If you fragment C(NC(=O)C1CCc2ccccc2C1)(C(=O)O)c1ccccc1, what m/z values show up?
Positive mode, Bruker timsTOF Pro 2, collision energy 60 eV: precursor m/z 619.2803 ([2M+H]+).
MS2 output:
strong (>30%): 106.0667 [C7H8N+] 131.0865 [C10H11+]
medium (5-30%): 135.0457 [C8H7O2+] 152.0719 [C8H10NO2+]
weak (<5%): 91.0549 [C7H7+]
CCS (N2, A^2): 245.9
